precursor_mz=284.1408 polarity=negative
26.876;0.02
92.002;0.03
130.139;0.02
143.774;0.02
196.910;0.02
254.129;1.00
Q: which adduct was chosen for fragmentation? [M-H]-. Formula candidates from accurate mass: C9H19N9S (-1.2 ppm), C16H19N3O2 (+1.2 ppm), C13H23ClF3N (+3.4 ppm); 22 CHNOPSFCl formulas within 10 ppm. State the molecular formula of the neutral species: C16H19N3O2. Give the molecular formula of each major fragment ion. 254.129 C15H16N3O-. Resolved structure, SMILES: O=C(NC(CO)c1ccnn1C)C1Cc2ccccc2C1. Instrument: Bruker timsTOF Pro 2. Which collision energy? 20 eV. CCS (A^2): 182.1.
